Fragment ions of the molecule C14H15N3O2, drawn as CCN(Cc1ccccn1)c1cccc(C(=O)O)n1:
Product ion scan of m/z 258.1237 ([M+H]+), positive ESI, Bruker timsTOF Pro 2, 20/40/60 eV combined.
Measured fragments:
**DOMINANT, above 30% of base peak** 212.1187 [C13H14N3+]; 258.1241 [C14H16N3O2+]
**INTERMEDIATE, 5-30%** 92.0374 [C5H4N2+]; 92.0499 [C6H6N+]; 93.0574 [C6H7N+]; 105.0452 [C6H5N2+]; 120.0801 [C8H10N+]; 156.0684; 157.0764; 183.0795
**MINOR, below 5%** 78.0345 [C5H4N+]; 130.0656; 155.0611; 169.0764 [C11H9N2+]; 182.0718 [C11H8N3+]; 240.1136 [C14H14N3O+]
CCS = 152.6
